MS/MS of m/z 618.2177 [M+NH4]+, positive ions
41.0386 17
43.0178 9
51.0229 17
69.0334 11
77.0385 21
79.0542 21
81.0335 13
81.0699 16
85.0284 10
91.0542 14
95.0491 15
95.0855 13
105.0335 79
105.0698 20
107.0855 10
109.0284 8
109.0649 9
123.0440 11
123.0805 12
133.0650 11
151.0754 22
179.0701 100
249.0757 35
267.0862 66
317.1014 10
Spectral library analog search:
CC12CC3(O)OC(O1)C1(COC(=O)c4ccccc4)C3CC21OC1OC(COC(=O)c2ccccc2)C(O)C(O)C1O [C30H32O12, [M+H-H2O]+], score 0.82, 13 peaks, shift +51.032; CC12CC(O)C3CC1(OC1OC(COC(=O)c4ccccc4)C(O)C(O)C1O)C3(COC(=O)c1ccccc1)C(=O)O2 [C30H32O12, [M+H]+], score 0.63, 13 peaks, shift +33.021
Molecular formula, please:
C30H32O13
Proposed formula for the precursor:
C30H36NO13+
Major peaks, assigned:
267.0862 C13H15O6+; 179.0701 C10H11O3+; 105.0335 C7H5O+
Determine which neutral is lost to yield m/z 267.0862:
C17H21NO7
Can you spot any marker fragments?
105.0335 = benzoyl, 77.0385 = phenyl
DBE:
15
Putative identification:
Benzoyloxypaeoniflorin
Please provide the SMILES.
c1ccc(C(=O)OCC2OC(OC34CC5C6(O)CC3(C)OC(O6)C54COC(=O)c3ccc(O)cc3)C(O)C(O)C2O)cc1
Reference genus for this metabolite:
Paeonia
Instrument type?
Orbitrap ID-X, MSn scans merged into one pseudo-MS2
Collision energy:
NCE 15/20/40/60 merged
